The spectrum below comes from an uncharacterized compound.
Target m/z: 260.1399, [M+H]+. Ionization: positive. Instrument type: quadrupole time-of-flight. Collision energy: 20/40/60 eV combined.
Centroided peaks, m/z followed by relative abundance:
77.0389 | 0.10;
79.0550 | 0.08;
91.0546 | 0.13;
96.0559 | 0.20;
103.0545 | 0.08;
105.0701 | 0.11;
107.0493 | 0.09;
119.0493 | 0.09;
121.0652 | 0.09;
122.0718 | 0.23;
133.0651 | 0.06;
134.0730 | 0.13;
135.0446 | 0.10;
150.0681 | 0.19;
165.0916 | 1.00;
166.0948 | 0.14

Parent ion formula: C14H18N3O2+. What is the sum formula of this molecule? C14H17N3O2. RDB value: 8. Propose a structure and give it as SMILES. COc1ccc(C(C)Nc2ncccn2)cc1OC.
